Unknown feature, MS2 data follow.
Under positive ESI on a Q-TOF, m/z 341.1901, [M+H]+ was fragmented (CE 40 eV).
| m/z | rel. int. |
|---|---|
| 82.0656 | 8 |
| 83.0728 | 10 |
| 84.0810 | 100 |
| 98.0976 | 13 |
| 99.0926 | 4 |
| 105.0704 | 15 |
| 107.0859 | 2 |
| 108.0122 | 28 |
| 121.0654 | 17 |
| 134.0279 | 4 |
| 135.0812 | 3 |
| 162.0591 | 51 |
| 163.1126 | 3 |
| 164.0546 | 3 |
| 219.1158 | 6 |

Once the [M+H]+ adduct is accounted for, M = 341.1901 - 1.0073 = 340.1828 Da.
Got 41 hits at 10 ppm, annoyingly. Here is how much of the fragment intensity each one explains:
C15H22F2N6O +1.5 ppm, 99%
C17H28N2O3S +2.2 ppm, 100%
C15H25FN6S -5.1 ppm, 98%
C17H25FN2O4 +8.8 ppm, 99%
Fragments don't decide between C17H28N2O3S and C15H22F2N6O here. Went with C17H28N2O3S (+2.2 ppm, RDBE 5).
Peak-by-peak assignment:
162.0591 C6H12NO2S+, loss of C11H17NO
121.0654 C8H9O+, loss of C9H20N2O2S
108.0122 C2H6NO2S+, loss of C15H23NO
105.0704 C8H9+, loss of C9H20N2O3S
84.0810 C5H10N+, loss of C12H19NO3S; tetrahydropyridinium (piperidine type)
Candidate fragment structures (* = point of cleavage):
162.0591 *C1CCN(S(C)(=O)=O)CC1
121.0654 *Oc1c(C)cccc1C
105.0704 *c1c(C)cccc1C
84.0810 *C1CCN(*)CC1
The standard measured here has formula C17H28N2O3S and structure c1(C)cccc(C)c1OCC(C)NC1CCN(S(C)(=O)=O)CC1.
Isomers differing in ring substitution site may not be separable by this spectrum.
